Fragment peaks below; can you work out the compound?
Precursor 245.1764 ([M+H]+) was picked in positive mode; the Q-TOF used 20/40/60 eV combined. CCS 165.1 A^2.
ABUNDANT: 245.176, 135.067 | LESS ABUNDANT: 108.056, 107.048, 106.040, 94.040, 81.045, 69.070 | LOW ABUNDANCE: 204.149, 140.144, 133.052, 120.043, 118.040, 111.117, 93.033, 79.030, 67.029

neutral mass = 244.1688
precursor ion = C14H21N4+
fragments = 135.067 C6H7N4+; 120.043 C5H4N4+; 118.040 C6H4N3+; 108.056 C5H6N3+; 107.048 C5H5N3+; 106.040 C5H4N3+; 81.045 C4H5N2+; 69.070 C5H9+
formula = C14H20N4
rdbe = 7
groups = aniline nitrogen; nitrile; long alkyl chain
smiles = CN(c1cnc(C#N)cn1)C1CCCCCCC1
